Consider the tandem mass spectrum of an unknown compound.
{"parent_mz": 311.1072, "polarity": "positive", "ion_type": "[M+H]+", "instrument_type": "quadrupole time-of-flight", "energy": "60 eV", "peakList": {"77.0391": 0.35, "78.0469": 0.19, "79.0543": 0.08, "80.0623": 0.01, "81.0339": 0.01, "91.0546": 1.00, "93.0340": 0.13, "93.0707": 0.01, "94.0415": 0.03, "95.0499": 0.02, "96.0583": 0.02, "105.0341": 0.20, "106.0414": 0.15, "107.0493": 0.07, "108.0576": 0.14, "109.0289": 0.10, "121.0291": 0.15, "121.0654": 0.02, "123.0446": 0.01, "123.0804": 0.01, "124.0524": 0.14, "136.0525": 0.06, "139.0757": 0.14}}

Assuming [M+H]+, what neutral mass results? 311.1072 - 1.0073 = 310.0999 Da.
Formula: C14H18N2O4S, +3.9 ppm, RDBE 7 (one of 56 candidates at 10 ppm).
Fragments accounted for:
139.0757 C8H11O2+, loss of C6H8N2O2S
106.0414 C7H6O+, loss of C7H13N2O3S
105.0341 C7H5O+, loss of C7H14N2O3S
91.0546 C7H7+, loss of C7H12N2O4S
77.0391 C6H5+, loss of C8H14N2O4S; phenyl
These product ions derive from COc1cc(S(=O)(=O)n2nc(C)cc2C)c(OC)cc1C, molecular formula C14H18N2O4S.
